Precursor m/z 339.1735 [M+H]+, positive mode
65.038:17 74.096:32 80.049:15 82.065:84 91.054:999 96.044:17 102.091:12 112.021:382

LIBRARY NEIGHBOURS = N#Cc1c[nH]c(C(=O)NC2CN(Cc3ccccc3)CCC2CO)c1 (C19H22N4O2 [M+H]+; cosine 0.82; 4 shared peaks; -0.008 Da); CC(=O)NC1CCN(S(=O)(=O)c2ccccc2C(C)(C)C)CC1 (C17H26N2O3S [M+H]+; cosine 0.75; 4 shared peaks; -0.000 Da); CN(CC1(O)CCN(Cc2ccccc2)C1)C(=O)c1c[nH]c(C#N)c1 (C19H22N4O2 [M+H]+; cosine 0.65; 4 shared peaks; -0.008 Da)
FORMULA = C17H26N2O3S
DIAGNOSTIC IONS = 91.054 = benzyl/tropylium
GROUPS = amide; sulfonamide; benzene ring; piperidine
SMILES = CCN(CC)C(=O)C1CCN(S(=O)(=O)Cc2ccccc2)CC1
INSTRUMENT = Orbitrap ID-X
COLLISION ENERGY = 60% (normalized)
